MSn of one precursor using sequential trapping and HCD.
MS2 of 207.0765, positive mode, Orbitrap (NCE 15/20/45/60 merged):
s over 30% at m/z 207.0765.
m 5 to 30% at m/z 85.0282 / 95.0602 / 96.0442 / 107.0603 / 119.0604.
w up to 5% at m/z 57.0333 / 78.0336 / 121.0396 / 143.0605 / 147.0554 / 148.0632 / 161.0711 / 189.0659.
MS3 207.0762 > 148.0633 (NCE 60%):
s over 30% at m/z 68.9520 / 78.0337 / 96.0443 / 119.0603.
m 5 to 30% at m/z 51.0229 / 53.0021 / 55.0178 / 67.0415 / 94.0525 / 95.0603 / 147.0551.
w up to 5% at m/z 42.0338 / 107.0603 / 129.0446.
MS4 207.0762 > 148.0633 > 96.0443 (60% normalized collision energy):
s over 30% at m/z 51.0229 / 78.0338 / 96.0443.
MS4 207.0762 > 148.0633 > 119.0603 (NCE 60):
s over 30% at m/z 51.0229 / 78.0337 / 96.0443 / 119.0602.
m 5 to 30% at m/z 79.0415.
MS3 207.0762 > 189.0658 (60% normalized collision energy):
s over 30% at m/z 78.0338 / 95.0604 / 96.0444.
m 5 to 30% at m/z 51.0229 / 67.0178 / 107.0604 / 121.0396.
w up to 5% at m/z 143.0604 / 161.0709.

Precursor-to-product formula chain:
C10H11N2O3+ -(C2H3O2)-> C8H8N2O+ -(C3H2N)-> C5H6NO+
C10H11N2O3+ -(C2H3O2)-> C8H8N2O+ -(CHO)-> C7H7N2+
C10H11N2O3+ -(H2O)-> C10H9N2O2+
1. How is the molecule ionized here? [M+H]+
2. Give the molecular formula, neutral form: C10H10N2O3
3. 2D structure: CC1(C(=O)O)CC(=O)N=C2C=CC=CN21
